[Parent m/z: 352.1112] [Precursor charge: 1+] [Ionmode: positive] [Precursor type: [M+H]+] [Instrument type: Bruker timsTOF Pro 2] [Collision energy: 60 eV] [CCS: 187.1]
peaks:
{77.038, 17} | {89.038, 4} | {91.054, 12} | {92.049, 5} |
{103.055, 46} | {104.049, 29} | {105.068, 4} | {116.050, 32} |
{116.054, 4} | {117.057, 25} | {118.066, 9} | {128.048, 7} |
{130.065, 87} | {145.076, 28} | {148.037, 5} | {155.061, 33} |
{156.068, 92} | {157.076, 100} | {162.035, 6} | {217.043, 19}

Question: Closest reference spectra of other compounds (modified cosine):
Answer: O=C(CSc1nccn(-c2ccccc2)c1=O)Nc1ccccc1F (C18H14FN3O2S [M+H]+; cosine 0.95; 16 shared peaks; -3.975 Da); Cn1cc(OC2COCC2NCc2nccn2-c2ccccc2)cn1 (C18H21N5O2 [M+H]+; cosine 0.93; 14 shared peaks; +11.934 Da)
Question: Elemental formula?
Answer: C19H17N3O2S
Question: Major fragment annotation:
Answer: 155.061 C10H7N2+, 130.065 C9H8N+, 116.050 C8H6N+
Question: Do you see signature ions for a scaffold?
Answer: 77.038 = phenyl
Question: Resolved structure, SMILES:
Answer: Cc1cccc(NC(=O)CSc2nccn(-c3ccccc3)c2=O)c1
